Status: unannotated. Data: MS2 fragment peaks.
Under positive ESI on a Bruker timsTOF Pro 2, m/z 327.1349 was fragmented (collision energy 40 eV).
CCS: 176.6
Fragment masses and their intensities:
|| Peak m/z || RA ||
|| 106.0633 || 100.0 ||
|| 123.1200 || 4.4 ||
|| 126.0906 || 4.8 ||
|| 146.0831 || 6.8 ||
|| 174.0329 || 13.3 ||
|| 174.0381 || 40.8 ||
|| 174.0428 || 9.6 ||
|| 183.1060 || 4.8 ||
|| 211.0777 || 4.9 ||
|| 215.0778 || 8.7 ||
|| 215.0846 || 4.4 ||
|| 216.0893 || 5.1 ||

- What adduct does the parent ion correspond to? [M+Na]+
- What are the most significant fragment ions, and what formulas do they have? 215.0846 C9H15N2O2S+, 106.0633 C5H9NNa+
- Peak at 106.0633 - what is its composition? C5H9NNa+
- What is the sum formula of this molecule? C13H24N2O4S
- Structure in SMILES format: CN(C1CCCCC1)S(=O)(=O)N(CC(=O)O)CC1CC1
